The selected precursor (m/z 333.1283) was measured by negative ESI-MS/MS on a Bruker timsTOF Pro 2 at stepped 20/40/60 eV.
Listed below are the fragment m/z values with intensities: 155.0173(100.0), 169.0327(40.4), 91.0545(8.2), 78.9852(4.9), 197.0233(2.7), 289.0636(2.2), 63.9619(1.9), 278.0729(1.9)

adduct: [M-H]-
neutral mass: 334.1351
precursor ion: C17H21N2O3S-
formula: C17H22N2O3S
groups: amide, benzene ring
smiles: Cc1ccc(S(=O)(=O)CC(C)NC(=O)c2ccc(C)n2C)cc1
